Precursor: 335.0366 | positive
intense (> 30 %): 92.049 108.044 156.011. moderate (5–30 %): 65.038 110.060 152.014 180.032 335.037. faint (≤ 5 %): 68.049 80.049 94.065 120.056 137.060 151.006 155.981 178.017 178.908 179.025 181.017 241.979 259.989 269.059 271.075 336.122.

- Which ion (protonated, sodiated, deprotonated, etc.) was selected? [M+H]+
- Elemental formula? C14H11ClN4O2S
- Fragmentation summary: 180.032 C8H7ClN3+, 156.011 C6H6NO2S+, 92.049 C6H6N+
- State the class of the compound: Benzene and substituted derivatives / Benzenesulfonamides
- Can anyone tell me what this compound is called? Chlorsulfaquinoxaline
- Canonical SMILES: Nc1ccc(S(=O)(=O)Nc2cnc3c(Cl)cccc3n2)cc1
- Which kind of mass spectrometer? Orbitrap ID-X
- CE: NCE 20/30/60 merged
